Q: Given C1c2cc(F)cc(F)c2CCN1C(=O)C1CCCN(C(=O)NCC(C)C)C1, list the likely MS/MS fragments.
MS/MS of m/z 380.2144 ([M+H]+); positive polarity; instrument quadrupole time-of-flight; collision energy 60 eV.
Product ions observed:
"ProductMz","Relative intensity","assignment"
"153.0516","100","C9H7F2+"
"178.0470","58","C10H6F2N+"
"84.0816","38","C5H10N+"
"196.0575","31","C10H8F2NO+"
"133.0453","24","C9H6F+"
"182.0781","16","C10H10F2N+"
"127.0359","12","C7H5F2+"
"170.0782","12","C9H10F2N+"
